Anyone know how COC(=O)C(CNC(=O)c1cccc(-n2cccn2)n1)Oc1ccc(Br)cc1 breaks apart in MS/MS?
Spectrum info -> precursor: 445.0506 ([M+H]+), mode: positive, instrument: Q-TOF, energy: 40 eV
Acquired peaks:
367.020 10 C17H12BrN4O+
340.008 5
339.025 3 C16H12BrN4+
273.099 4 C13H13N4O3+
217.085 7
214.970 3 C8H8BrO2+
213.078 3 C11H9N4O+
196.960 14 C8H6BrO+
189.077 4 C9H9N4O+
187.099 6 C10H11N4+
185.058 7
172.051 25 C9H6N3O+
162.067 5
144.056 100 C8H6N3+
118.042 12
117.045 7 C7H5N2+
